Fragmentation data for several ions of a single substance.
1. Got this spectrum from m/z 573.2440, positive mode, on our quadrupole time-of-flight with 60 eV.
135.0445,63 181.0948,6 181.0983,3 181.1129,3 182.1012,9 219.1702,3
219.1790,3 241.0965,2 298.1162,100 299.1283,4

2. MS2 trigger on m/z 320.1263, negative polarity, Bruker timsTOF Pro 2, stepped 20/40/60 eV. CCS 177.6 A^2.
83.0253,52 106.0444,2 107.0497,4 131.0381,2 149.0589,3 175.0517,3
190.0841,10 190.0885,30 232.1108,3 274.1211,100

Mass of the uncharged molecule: 275.1274 from 573.2440 as [2M+Na]+, 275.1281 from 320.1263 as [M+HCOO]-.
FORMULA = C14H17N3O3
FRAGMENTS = from the [M+HCOO]- precursor, 274.1211 C14H16N3O3-; 190.0885 C11H12NO2-; 107.0497 C7H7O-; 83.0253 C3H3N2O-
NAME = 3-hydroxy-4-methyl-N-[2-(5-methyl-1,2,4-oxadiazol-3-yl)propan-2-yl]benzamide
SMILES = Cc1nc(C(C)(C)NC(=O)c2ccc(C)c(O)c2)no1
